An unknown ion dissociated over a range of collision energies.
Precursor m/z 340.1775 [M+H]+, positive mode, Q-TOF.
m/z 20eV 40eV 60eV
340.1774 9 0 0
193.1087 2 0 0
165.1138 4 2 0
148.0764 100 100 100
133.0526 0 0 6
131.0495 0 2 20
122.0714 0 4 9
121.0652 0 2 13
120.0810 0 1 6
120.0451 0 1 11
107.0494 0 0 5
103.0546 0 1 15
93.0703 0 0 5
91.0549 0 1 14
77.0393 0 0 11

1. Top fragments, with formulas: 148.0764 C9H10NO+, 131.0495 C9H7O+, 121.0652 C8H9O+, 120.0451 C7H6NO+, 103.0546 C8H7+, 91.0549 C7H7+, 77.0393 C6H5+
2. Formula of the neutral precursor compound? C18H21N5O2
3. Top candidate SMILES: O=C(C1NCCOc2ccccc21)N1CCN(c2ncccn2)CC1
